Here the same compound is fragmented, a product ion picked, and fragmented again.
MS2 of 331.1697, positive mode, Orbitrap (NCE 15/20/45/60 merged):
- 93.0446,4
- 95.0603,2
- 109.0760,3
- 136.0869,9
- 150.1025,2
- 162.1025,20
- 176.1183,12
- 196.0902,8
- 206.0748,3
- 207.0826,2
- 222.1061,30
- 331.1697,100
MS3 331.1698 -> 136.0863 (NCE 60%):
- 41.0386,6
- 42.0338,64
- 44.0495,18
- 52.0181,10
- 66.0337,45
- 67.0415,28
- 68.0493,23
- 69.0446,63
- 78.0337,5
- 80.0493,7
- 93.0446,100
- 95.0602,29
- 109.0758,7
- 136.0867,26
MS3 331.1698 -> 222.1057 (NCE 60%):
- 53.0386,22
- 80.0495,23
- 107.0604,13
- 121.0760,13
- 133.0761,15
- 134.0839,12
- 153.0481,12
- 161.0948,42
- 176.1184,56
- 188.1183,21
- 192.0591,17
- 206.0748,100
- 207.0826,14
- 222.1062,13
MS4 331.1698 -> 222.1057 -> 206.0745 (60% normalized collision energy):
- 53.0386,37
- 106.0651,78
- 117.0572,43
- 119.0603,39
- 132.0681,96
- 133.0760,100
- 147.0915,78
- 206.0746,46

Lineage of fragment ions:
C16H23N6S+ -(C9H13N3S)-> C7H10N3+
C16H23N6S+ -(C5H7N3)-> C11H16N3S+ -(CH4)-> C10H12N3S+
adduct: [M+H]+
formula: C16H22N6S
smiles: CCc1cc(N2CCN(c3ccnc(C)n3)CC2)nc(SC)n1
name: 4-ethyl-6-[4-(2-methylpyrimidin-4-yl)piperazin-1-yl]-2-(methylsulfanyl)pyrimidine
